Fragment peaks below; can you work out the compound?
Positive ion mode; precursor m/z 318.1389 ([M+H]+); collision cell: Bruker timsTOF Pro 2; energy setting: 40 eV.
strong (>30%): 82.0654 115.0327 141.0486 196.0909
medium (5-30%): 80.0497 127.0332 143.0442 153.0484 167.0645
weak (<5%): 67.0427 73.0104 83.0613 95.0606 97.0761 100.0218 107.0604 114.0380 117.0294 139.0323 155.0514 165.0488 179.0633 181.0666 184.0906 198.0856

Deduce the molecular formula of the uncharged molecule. C15H19N5OS. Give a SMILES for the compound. Cc1csc(N2CCN(CC(=O)Nc3ccncc3)CC2)n1.
